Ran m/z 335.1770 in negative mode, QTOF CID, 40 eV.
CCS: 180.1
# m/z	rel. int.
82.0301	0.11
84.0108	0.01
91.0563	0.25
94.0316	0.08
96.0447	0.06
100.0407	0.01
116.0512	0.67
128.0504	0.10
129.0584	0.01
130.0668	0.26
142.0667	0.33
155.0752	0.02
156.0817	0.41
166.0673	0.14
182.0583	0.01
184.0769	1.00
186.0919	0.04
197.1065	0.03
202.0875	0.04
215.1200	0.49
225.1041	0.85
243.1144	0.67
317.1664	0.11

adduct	[M-H]-
neutral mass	336.1838
candidate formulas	C15H30Cl2N4 (-1.4 ppm), C21H24N2O2 (+1.5 ppm), C16H24F4N2O (+5.4 ppm), C14H21FN8O (+6.1 ppm), C19H23F3N2 (+8.8 ppm); 31 CHNOPSFCl formulas within 10 ppm
formula	C21H24N2O2
groups	amide, alcohol, benzene ring, indole
smiles	O=C(CCCc1c[nH]c2ccccc12)NCC(O)Cc1ccccc1
